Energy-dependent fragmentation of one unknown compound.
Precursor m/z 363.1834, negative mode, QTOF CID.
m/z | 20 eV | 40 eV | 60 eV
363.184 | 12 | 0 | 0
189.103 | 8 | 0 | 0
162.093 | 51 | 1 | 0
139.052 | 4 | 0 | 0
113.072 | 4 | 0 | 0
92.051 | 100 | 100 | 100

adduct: [M-H]-
fragments: 162.093 C10H12NO-, 92.051 C6H6N-
formula: C21H24N4O2
smiles: CCc1ccc(-c2noc(CNC(C)(C)C(=O)Nc3ccccc3)n2)cc1
name: 2-({[3-(4-ethylphenyl)-1,2,4-oxadiazol-5-yl]methyl}amino)-2-methyl-N-phenylpropanamide
